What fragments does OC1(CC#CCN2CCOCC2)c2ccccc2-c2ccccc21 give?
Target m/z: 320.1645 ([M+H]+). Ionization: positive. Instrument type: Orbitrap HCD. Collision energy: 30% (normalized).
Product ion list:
	165.070 | 100
	100.075 | 93
	231.117 | 65
	107.073 | 49
	215.085 | 48
	300.138 | 46
	302.154 | 36
	72.044 | 33
	45.033 | 32
	56.049 | 31
	136.075 | 25
	217.101 | 24
	216.093 | 21
	241.101 | 21
	137.083 | 17
	181.065 | 17
	203.085 | 15
	124.075 | 14
	82.065 | 13
	98.060 | 12
